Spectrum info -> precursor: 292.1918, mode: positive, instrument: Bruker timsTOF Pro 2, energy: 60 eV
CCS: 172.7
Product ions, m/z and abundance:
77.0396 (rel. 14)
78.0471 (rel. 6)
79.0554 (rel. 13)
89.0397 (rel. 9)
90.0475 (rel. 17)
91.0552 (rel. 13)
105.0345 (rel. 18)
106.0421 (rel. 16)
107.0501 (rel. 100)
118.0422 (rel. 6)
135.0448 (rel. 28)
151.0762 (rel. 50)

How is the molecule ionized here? [M+H]+. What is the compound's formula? C17H25NO3. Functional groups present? methoxy, tertiary amine, benzene ring, morpholine. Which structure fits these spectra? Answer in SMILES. COc1ccc(CN2CCOC3(CCCC3)C2)cc1OC.
